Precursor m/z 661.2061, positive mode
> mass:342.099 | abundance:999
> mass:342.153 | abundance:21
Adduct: [2M+Na]+
Formula: C16H18ClN3O2
Rdbe: 9
Instrument: Bruker timsTOF Pro 2
Collision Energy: 20 eV
Ccs: 249.5
